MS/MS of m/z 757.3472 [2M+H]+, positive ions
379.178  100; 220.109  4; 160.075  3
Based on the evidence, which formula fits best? C21H22N4O3. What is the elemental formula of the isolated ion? C42H45N8O6+. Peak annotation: 379.178 C21H23N4O3+; 220.109 C11H14N3O2+; 160.075 C10H10NO+. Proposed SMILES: CN1C(=O)CC(C(=O)NC2CC(=O)N(c3ccccc3)C2)C1c1cccnc1. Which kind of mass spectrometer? Bruker timsTOF Pro 2. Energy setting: 40 eV. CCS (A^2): 260.2.
